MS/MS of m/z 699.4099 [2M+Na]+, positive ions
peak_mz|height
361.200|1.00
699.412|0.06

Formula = C20H26N4O
Fragments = 361.200 C20H26N4NaO+
Instrument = Bruker timsTOF Pro 2
Collision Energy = 20 eV
Ccs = 268.3
